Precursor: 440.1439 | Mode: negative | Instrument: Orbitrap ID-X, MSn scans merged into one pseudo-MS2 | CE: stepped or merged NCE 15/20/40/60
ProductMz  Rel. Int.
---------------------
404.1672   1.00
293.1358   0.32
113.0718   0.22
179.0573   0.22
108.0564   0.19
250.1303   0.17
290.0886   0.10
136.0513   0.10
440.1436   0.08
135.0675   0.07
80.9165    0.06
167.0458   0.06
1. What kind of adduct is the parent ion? [M+Cl]-
2. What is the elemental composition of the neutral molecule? C17H23N7O5
3. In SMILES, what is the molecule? CN1C(=O)CC(C(=O)NC(Cc2cnc[nH]2)C(=O)N2CCCC2C(N)=O)NC1=O
4. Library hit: Taltirelin
